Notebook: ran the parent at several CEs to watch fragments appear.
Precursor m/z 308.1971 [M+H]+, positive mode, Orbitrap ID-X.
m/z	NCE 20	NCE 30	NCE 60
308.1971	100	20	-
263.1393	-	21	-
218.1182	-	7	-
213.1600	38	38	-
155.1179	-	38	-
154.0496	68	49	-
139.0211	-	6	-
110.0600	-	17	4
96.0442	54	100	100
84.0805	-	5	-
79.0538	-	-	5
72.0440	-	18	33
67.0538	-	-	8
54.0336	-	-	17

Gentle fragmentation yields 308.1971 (C16H26N3O3+) as the main ion, while stronger fragmentation makes 96.0442 (C5H6NO+) the main ion.
{"formula": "C16H25N3O3", "smiles": "Cc1cnc(COCC(=O)N2CCC3(CCCN3C)CC2)o1"}
